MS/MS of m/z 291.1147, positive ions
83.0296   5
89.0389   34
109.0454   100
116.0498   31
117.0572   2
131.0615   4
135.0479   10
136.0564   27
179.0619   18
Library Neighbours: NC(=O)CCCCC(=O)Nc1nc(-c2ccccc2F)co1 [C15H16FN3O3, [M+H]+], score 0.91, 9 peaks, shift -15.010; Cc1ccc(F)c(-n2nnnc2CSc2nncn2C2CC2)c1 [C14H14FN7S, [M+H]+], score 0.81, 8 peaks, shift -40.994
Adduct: [M+H]+
Candidate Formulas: C17H19ClO2 (+0.2 ppm), C15H15FN2O3 (+2.6 ppm), C13H12F2N6 (-6.0 ppm), C7H20ClFN6OS (-6.1 ppm), C12H19FN2O3S (-9.0 ppm); 40 CHNOPSFCl formulas within 10 ppm
Formula: C15H15FN2O3
Precursor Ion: C15H16FN2O3+
Fragments: 179.0619 C9H8FN2O+; 136.0564 C8H7FN+; 135.0479 C8H6FN+; 116.0498 C8H6N+; 109.0454 C7H6F+
Diagnostic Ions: 109.0454 = fluorobenzyl
Groups: amide, benzene ring, aryl fluoride
Smiles: O=C(Nc1nc(-c2ccccc2F)co1)C1CCOCC1
Name: N-[4-(2-fluorophenyl)-1,3-oxazol-2-yl]oxane-4-carboxamide
Instrument: Bruker timsTOF Pro 2
Collision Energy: 60 eV
Ccs: 164.4
